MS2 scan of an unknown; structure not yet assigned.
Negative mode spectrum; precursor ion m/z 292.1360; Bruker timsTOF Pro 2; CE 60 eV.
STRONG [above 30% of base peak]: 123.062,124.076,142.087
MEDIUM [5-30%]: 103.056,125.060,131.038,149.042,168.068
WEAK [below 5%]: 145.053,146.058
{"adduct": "[M-H]-", "formula": "C16H20FNO3", "smiles": "Cc1ccc(F)c(CC(=O)NC2CCC(C(=O)O)CC2)c1"}
